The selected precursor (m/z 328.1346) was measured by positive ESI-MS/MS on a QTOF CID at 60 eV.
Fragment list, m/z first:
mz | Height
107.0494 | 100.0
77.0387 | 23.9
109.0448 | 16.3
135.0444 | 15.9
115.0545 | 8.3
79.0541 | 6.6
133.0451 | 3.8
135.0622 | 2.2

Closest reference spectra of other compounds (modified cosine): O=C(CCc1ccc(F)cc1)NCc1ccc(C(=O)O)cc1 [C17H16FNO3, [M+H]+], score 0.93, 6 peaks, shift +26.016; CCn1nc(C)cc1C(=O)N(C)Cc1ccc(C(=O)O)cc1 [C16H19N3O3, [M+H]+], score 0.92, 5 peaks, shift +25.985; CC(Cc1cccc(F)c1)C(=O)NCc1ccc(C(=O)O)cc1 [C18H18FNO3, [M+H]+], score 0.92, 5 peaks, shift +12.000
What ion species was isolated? [M+H]+
What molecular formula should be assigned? C19H18FNO3
Which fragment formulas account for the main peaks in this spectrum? 109.0448 C7H6F+; 107.0494 C7H7O+; 77.0387 C6H5+
Identify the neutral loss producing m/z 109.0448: C12H13NO3
Output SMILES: CN(Cc1ccc(C(=O)O)cc1)C(=O)C1(c2ccccc2F)CC1
